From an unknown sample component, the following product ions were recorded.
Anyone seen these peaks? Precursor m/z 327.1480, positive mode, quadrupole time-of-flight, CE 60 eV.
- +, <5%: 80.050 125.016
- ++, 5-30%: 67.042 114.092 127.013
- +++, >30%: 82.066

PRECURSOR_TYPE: [M+H]+. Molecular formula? C16H23ClN2O3. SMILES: COc1ccc(CCNC(=O)C2CC(OC)CN2C)c(Cl)c1.
